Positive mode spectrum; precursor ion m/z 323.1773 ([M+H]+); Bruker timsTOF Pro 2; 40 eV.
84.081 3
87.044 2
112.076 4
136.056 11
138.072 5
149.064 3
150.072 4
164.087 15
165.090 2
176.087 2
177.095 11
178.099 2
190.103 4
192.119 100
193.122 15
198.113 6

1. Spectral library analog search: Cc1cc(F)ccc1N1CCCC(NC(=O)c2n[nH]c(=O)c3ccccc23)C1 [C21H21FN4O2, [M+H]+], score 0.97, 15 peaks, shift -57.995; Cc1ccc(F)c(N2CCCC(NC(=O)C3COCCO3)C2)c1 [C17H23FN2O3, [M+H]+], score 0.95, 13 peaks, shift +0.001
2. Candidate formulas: C12H27ClN6S (-1.9 ppm), C17H23FN2O3 (+2.3 ppm), C11H24FN6O2P (+5.5 ppm); 29 CHNOPSFCl formulas within 10 ppm
3. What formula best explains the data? C17H23FN2O3
4. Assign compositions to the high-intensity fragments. 192.119 C12H15FN+; 177.095 C11H12FN+; 164.087 C10H11FN+
5. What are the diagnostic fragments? 84.081 = tetrahydropyridinium (piperidine type)
6. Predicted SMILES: Cc1cc(F)ccc1N1CCCC(NC(=O)C2COCCO2)C1
7. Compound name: N-[1-(4-fluoro-2-methylphenyl)piperidin-3-yl]-1,4-dioxane-2-carboxamide
